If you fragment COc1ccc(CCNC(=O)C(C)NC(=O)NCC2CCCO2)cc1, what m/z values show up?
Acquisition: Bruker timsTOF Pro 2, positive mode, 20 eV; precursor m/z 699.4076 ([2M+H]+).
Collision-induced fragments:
199.108=3 <C9H15N2O3+>;
223.143=17 <C12H19N2O2+>;
224.139=7 <C11H18N3O2+>;
350.209=100 <C18H28N3O4+>
Ion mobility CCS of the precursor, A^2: 249.4
